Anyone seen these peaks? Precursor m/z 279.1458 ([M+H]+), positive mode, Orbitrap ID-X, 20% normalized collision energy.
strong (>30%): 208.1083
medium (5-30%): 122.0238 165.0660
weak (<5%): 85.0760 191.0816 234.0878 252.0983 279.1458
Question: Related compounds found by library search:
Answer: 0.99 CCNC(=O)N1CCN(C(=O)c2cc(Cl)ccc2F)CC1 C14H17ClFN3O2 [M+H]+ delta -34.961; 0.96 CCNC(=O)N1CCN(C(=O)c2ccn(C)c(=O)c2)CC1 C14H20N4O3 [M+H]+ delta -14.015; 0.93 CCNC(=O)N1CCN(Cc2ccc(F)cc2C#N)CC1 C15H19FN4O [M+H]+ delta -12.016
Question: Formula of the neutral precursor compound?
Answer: C13H18N4O3
Question: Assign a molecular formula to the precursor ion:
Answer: C13H19N4O3+
Question: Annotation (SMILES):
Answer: CCNC(=O)N1CCN(C(=O)c2cncc(O)c2)CC1
